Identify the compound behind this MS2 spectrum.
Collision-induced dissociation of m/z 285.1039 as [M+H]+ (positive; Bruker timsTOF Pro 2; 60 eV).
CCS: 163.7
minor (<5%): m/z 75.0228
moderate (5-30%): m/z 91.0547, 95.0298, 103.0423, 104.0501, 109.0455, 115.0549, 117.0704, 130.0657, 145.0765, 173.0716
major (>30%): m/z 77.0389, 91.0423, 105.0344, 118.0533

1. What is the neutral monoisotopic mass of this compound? 284.0961
2. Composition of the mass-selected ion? C16H14FN2O2+
3. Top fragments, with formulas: 145.0765 C9H9N2+, 109.0455 C7H6F+, 95.0298 C6H4F+, 91.0547 C7H7+, 77.0389 C6H5+, 75.0228 C6H3+
4. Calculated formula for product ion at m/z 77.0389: C6H5+
5. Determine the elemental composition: C16H13FN2O2
6. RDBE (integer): 11
7. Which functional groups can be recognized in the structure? benzene ring, aryl fluoride
8. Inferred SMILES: CC(Oc1ccccc1F)c1nnc(-c2ccccc2)o1
9. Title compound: 2-[1-(2-fluorophenoxy)ethyl]-5-phenyl-1,3,4-oxadiazole
